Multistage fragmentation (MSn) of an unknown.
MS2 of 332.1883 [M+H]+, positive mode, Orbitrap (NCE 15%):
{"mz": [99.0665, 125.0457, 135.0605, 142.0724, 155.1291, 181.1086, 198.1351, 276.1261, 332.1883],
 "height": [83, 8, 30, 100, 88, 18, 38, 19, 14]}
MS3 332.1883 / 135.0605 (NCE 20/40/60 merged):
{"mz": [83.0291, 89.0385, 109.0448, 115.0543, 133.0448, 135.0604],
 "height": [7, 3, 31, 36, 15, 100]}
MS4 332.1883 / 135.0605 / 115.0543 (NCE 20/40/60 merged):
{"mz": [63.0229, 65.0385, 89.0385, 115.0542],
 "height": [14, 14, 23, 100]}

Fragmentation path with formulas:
C17H23FN5O+, minus C8H15N5O gives C9H8F+, minus FH gives C9H7+
Assigned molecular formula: C17H22FN5O. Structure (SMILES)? CC(C)(C)n1ncnc1CNC(=O)NC1CCc2cc(F)ccc21.
